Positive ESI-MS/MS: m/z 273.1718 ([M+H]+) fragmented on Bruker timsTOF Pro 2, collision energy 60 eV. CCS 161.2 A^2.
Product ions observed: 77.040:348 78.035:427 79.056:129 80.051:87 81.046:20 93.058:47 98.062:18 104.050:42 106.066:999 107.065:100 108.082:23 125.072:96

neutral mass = 272.1637
precursor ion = C15H21N4O+
formula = C15H20N4O
smiles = c1ccncc1C(C)N1CCOC(Cn2cccn2)C1
name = 2-[(1H-pyrazol-1-yl)methyl]-4-[1-(pyridin-3-yl)ethyl]morpholine
